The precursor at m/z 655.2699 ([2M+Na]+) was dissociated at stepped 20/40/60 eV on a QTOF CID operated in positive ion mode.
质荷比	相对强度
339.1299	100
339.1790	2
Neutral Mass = 316.1399
Formula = C15H19F3N2O2
